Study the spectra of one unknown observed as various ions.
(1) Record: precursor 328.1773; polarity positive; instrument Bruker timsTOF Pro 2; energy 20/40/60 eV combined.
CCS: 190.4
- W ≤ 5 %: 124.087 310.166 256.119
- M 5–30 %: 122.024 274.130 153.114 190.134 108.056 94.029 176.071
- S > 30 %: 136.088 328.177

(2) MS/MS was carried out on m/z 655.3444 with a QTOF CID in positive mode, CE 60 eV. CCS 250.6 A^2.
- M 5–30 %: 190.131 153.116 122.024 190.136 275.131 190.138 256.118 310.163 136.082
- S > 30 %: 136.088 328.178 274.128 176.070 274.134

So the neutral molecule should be 327.1700 from 328.1773 as [M+H]+; 327.1686 from 655.3444 as [2M+H]+.
{"formula": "C17H21N5O2", "fragments": "from the [2M+H]+ precursor, 328.178 C17H22N5O2+, 274.128 C13H16N5O2+, 176.070 C10H10NO2+, 136.088 C7H10N3+, 122.024 C6H4NO2+", "smiles": "O=C(NCCc1nnc2n1CCC2)c1ccc(OCC2CC2)nc1"}
